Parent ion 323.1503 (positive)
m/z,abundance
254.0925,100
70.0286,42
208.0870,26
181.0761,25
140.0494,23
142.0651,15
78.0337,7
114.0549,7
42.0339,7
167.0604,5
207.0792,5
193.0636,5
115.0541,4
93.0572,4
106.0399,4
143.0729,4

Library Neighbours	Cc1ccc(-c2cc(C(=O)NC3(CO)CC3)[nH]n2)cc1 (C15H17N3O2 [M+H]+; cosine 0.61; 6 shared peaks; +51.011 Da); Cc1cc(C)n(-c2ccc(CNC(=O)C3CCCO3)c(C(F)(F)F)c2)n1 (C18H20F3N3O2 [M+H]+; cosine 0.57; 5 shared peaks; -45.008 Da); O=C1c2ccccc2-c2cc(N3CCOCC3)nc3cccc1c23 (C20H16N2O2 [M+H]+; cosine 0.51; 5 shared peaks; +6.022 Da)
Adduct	[M+H]+
Formula	C18H18N4O2
Smiles	Cc1cc(-c2ccccc2)nc2cc(C(=O)N3CCOCC3)nn12
Name	7-methyl-2-(4-morpholinylcarbonyl)-5-phenylpyrazolo[1,5-a]pyrimidine
Instrument	Orbitrap ID-X
Collision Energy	60% (normalized)
